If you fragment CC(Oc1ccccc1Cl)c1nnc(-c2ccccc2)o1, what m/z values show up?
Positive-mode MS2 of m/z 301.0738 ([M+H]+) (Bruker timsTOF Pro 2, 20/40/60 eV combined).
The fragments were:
77.039:391 91.042:102 91.054:74 103.042:36 104.050:34 105.034:999 111.000:24 115.055:85 117.071:168 118.053:226 130.066:66 145.073:59 155.027:27 173.072:724 174.079:604 301.075:44
Ion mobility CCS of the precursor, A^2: 166.9
